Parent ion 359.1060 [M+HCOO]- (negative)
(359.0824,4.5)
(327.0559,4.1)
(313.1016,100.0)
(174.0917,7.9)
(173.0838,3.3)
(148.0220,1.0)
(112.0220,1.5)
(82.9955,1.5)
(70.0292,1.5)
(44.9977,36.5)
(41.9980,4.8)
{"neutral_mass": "314.1089", "formula": "C17H18N2O2S", "precursor_ion": "C18H19N2O4S-", "smiles": "O=C(Cc1ccc(NC(=O)C2CC2)cc1)NCc1cccs1", "instrument": "Orbitrap ID-X", "collision_energy": "stepped or merged NCE 15/20/60"}
